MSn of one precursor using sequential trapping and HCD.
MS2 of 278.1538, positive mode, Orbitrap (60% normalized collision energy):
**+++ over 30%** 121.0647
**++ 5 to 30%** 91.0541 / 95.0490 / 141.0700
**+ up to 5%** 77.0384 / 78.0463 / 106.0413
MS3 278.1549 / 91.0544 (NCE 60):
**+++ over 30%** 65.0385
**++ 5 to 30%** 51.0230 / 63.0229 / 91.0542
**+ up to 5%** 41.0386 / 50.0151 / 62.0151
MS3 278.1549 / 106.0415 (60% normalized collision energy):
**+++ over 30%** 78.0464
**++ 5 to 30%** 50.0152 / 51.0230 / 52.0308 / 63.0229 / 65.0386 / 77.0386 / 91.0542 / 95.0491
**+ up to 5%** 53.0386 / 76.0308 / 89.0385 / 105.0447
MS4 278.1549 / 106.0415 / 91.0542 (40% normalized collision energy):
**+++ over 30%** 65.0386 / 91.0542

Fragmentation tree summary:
C19H20NO+, minus C12H13NO gives C7H7+
C19H20NO+, minus C12H14N gives C7H6O+
The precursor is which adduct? [M+H]+. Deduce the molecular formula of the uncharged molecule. C19H19NO. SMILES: COc1ccc(CNCc2cccc3ccccc23)cc1.
